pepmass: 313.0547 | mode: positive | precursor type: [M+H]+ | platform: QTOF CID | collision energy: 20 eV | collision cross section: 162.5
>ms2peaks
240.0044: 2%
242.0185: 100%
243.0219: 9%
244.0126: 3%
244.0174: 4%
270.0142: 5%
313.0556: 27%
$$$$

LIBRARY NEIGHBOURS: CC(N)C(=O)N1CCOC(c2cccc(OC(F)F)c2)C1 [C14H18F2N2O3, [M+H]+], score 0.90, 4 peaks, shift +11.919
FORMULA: C13H17BrN2O2
FRAGMENTS: 270.0142 C11H13BrNO2+; 242.0185 C10H13BrNO+
SMILES: c1cccc(Br)c1C1CN(C(=O)C(C)N)CCO1
NAME: (2R)-2-amino-1-[2-(2-bromophenyl)morpholin-4-yl]propan-1-one
